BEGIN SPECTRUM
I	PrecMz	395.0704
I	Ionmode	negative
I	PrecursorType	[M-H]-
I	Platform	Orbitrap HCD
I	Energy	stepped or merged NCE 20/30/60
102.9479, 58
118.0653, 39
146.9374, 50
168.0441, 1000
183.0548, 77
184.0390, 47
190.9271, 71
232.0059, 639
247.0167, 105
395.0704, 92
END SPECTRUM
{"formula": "C20H16N2O5S", "groups": "carboxylic acid, lactam, sulfonamide, benzene ring", "smiles": "O=C1Nc2ccc(S(=O)(=O)NC(Cc3ccccc3)C(=O)O)c3cccc1c23"}
